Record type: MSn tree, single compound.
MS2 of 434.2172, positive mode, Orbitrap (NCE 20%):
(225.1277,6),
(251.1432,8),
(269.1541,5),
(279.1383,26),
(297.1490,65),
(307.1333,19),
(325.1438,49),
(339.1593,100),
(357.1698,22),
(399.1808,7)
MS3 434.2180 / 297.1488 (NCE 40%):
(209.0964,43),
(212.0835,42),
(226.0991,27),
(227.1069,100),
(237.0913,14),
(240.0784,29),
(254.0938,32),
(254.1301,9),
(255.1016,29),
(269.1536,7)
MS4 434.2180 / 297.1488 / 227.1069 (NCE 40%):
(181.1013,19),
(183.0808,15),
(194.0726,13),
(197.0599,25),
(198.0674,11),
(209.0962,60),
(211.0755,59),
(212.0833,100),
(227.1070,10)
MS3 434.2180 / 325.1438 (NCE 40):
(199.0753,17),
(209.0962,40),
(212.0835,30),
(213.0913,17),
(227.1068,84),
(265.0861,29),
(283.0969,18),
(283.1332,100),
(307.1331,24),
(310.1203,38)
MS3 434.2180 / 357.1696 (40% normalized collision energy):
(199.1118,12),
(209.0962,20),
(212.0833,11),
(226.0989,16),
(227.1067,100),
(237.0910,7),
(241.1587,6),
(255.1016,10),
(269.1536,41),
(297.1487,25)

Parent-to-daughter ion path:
C23H32NO7+, minus C4H11NO4 gives C19H21O3+, minus C4H6O gives C15H15O2+
C23H32NO7+, minus C3H11NO3 gives C20H21O4+
C23H32NO7+, minus C2H7NO2 gives C21H25O5+
ADDUCT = [M+NH4]+
FORMULA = C23H28O7
NP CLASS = Terpenoids / Diterpenoids / Abeoabietane diterpenoids
SMILES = COC(=O)C1(C)C(=O)C=CC2(C)c3c(O)cc(C(C)C)cc3C(O)C(OC(C)=O)C12
REPORTED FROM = Leonurus sibiricus, Chaiturus marrubiastrum
